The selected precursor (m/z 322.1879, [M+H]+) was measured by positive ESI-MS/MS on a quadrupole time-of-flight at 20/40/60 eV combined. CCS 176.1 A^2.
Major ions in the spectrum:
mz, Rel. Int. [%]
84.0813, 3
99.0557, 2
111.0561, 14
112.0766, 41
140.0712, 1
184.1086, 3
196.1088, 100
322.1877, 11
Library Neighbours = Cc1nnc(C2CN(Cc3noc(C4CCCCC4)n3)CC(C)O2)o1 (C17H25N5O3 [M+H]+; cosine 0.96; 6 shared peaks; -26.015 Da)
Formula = C15H23N5O3
Smiles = Cc1nnc(C2CN(Cc3noc(C(C)(C)C)n3)CC(C)O2)o1
Name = (2R,6R)-4-[(5-tert-butyl-1,2,4-oxadiazol-3-yl)methyl]-2-methyl-6-(5-methyl-1,3,4-oxadiazol-2-yl)morpholine
